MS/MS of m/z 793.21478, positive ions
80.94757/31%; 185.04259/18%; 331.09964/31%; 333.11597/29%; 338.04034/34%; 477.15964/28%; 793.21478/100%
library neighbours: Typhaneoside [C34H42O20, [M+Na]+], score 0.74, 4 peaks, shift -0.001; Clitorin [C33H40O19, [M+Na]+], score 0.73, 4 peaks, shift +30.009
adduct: [M+Na]+
formula: C34H42O20
fragments: 338.04034 C16H11NaO7+; 333.11597 C12H22NaO9+; 331.09964 C12H20NaO9+
class: Flavonoids / Flavonoid glycosides
name: Xanthorhamnin
smiles: COc1cc(O)c2c(=O)c(OC3OC(COC4OC(C)C(O)C(OC5OC(C)C(O)C(O)C5O)C4O)C(O)C(O)C3O)c(-c3ccc(O)c(O)c3)oc2c1
instrument: Orbitrap ID-X
collision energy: merged NCE 20/45/60
